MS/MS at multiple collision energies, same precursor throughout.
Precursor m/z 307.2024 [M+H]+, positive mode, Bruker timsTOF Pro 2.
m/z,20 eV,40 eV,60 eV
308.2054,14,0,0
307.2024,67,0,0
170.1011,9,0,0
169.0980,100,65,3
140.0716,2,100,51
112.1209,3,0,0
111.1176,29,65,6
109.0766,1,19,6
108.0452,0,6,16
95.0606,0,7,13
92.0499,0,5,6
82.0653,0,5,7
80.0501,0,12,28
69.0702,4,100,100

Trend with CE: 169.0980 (C8H13N2O2+) dominant early, 69.0702 (C5H9+) dominant late.
Formula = C17H26N2O3
Smiles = COCc1cc(C2CN(C(=O)C3CCCC(C)(C)C3)C2)no1
Name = 3-[1-(3,3-dimethylcyclohexanecarbonyl)azetidin-3-yl]-5-(methoxymethyl)-1,2-oxazole
